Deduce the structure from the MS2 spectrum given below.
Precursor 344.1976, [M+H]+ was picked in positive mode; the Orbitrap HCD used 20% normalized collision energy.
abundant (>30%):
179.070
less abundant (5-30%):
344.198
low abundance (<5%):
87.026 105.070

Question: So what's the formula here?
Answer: C19H25N3O3
Question: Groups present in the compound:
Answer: amide; methoxy; benzene ring; pyrrolidine; pyrazole
Question: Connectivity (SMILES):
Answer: COc1cc(C)c(C(=O)N2CCCC2c2c(C)n[nH]c2C)cc1OC
